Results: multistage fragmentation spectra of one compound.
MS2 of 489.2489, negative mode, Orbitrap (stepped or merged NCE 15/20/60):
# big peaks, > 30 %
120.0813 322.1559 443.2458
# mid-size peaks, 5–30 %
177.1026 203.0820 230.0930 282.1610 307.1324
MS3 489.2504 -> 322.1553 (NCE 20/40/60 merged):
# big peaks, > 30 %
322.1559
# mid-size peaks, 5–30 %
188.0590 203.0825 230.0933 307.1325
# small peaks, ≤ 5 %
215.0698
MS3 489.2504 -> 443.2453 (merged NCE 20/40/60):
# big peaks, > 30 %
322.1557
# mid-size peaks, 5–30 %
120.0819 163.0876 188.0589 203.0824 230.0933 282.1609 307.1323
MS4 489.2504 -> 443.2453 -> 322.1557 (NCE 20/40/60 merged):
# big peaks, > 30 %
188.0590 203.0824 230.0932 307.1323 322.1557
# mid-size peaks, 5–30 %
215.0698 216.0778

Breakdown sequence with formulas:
C28H33N4O4- -(C9H13NO2)-> C19H20N3O2-
C28H33N4O4- -(CH2O2)-> C27H31N4O2- -(C8H11N)-> C19H20N3O2-
1. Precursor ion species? [M+HCOO]-
2. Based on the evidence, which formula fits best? C27H32N4O2
3. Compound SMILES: Cc1ccc(NC(=O)Cn2c(C(C)C)nc3c(c2=O)CN(Cc2ccccc2)CC3)cc1C
